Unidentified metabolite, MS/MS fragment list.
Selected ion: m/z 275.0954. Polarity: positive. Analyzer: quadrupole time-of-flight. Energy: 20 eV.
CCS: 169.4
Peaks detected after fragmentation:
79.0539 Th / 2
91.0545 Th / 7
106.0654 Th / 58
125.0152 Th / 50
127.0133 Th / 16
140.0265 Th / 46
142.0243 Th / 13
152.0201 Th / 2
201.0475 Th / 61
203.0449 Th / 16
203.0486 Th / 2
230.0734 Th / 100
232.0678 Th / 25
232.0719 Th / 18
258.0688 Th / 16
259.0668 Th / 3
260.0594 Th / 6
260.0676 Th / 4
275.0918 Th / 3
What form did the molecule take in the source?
[M+H]+
Parent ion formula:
C15H16ClN2O+
Assign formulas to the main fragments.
230.0734 C14H13ClN+, 125.0152 C7H6Cl+, 106.0654 C7H8N+
Q: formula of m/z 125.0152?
C7H6Cl+
Which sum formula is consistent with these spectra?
C15H15ClN2O
Predicted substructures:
amide, primary amine, benzene ring, aryl chloride
What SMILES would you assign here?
NC(C(=O)NCc1ccc(Cl)cc1)c1ccccc1
